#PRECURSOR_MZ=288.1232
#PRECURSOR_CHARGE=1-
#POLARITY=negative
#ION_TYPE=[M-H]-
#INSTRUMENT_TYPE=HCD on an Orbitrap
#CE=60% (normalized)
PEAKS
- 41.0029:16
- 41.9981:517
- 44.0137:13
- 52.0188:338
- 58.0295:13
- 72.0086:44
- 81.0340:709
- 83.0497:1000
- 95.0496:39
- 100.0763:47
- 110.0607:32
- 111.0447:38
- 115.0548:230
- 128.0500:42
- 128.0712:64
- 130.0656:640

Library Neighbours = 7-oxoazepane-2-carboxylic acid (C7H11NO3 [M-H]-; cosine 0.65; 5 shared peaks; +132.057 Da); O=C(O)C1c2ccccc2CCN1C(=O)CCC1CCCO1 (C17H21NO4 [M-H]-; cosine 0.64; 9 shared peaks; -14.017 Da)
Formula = C16H19NO4
Fragments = 130.0656 C9H8N-; 83.0497 C5H7O-; 81.0340 C5H5O-; 52.0188 C3H2N-; 41.9981 CNO-
Smiles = O=C(NC1(C(=O)O)CCc2ccccc21)C1CCCCO1
